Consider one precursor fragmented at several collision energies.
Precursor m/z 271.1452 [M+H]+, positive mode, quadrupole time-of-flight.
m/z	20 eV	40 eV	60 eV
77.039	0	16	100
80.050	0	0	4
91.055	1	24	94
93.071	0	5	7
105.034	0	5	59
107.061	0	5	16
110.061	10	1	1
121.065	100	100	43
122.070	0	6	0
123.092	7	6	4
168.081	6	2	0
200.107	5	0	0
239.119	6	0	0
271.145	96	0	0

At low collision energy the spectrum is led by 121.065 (C8H9O+); at high energy, 77.039 (C6H5+) takes over.
Question: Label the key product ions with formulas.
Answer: 121.065 C8H9O+; 107.061 C6H7N2+; 105.034 C7H5O+; 91.055 C7H7+; 77.039 C6H5+
Question: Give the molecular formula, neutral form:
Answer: C16H18N2O2
Question: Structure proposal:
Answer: CCN(C(=O)C(OC)c1ccccc1)c1cccnc1
